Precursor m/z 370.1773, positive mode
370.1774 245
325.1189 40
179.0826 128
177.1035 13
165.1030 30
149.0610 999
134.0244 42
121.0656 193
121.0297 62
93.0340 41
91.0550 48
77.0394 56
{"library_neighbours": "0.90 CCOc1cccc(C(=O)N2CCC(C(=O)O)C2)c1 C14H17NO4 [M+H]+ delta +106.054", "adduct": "[M+H]+", "formula": "C20H23N3O4", "precursor_ion": "C20H24N3O4+", "name": "5-[2-(3-ethoxybenzoyl)-2-azabicyclo[2.1.1]hexan-5-yl]-N,N-dimethyl-1,3-oxazole-4-carboxamide", "smiles": "CCOc1cccc(C(=O)N2CC3CC2C3c2ocnc2C(=O)N(C)C)c1", "instrument": "Bruker timsTOF Pro 2", "collision_energy": "stepped 20/40/60 eV", "ccs": "186.7"}
